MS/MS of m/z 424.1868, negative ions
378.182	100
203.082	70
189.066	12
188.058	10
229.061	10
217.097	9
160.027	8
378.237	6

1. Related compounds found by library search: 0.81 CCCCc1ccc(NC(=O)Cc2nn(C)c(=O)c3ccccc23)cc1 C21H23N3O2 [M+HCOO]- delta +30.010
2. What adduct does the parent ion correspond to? [M+HCOO]-
3. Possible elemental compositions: C17H25F4N3O2 (+0.8 ppm), C17H34ClN3S2 (+0.9 ppm), C14H29N5O5S (-0.9 ppm), C22H25N3O3 (-2.6 ppm), C16H30ClF4NO2 (-4.0 ppm); 30 CHNOPSFCl formulas within 5 ppm
4. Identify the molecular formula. C22H25N3O3
5. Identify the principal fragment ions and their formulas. 229.061 C12H9N2O3-, 217.097 C12H13N2O2-, 203.082 C11H11N2O2-, 189.066 C10H9N2O2-
6. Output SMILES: CCc1ccc(NC(=O)Cn2c(C(C)C)nc3cc4c(cc32)OCCO4)cc1
7. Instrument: Orbitrap ID-X
8. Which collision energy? stepped or merged NCE 15/20/60
